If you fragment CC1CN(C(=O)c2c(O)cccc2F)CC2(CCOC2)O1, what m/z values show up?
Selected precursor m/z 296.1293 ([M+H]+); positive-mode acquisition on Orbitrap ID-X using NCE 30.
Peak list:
{55.054, 6}, {58.065, 3}, {70.065, 4}, {83.049, 100}, {88.076, 20}, {139.019, 24}, {140.107, 3}, {158.117, 25}, {196.077, 2}
